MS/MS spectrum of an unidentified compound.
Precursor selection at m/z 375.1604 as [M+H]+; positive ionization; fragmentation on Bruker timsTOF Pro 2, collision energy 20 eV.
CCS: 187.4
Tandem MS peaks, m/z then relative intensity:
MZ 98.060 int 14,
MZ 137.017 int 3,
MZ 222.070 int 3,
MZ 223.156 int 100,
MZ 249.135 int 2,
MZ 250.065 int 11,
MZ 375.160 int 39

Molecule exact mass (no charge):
374.1525
Formula, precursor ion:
C17H23N6O2S+
Annotated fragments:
250.065 C11H12N3O2S+, 223.156 C11H19N4O+, 98.060 C5H8NO+
Peak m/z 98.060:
C5H8NO+
Product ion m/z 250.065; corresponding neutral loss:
C6H11N3
Best-fit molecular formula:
C17H22N6O2S
Equivalents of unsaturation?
10
What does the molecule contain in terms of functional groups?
tertiary amine; morpholine; thiophene
Resolved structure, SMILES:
c1(C2COCCN2Cc2ncnn2CC(C)C)nc(-c2cccs2)no1
